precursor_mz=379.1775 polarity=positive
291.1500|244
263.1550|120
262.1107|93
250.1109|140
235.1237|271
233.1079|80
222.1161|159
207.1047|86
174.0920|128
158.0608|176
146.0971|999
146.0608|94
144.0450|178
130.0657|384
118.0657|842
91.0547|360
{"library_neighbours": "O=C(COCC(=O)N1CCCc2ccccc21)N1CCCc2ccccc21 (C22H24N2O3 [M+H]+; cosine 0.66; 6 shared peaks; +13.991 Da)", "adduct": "[M+H]+", "formula": "C21H22N4O3", "fragments": "146.0971 C10H12N+; 130.0657 C9H8N+; 118.0657 C8H8N+", "smiles": "CCC(C(=O)OC)N(C(=O)c1cn(-c2cccc(C)c2)nn1)c1ccccc1", "instrument": "Bruker timsTOF Pro 2", "collision_energy": "40 eV", "ccs": "192.8"}
